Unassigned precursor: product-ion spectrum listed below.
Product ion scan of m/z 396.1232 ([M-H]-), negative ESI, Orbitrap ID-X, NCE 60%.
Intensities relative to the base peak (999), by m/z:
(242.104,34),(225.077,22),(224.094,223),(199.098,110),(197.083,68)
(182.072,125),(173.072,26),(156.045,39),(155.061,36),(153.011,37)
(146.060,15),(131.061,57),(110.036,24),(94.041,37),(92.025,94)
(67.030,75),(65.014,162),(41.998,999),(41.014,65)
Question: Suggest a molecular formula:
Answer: C20H20ClN5O2
Question: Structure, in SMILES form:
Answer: c1(Cl)cc(CCNc2ncc(C(N)=O)c(NCc3ccccc3)n2)ccc1O
